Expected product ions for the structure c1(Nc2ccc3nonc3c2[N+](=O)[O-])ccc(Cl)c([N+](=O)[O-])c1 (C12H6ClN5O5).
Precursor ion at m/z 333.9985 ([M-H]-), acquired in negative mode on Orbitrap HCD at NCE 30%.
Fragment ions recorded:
45.9931 = 13 [NO2-]
116.0251 = 61 [C6H2N3-]
150.9829 = 12
171.9805 = 11
195.9916 = 7
241.0040 = 18 [C12H4ClN3O-]
256.9994 = 9 [C12H4ClN3O2-]
258.0067 = 100 [C12H5ClN3O2-]
271.0010 = 8 [C12H4ClN4O2-]
286.9969 = 89 [C12H4ClN4O3-]
288.0048 = 74 [C12H5ClN4O3-]
333.9962 = 10 [C12H5ClN5O5-]
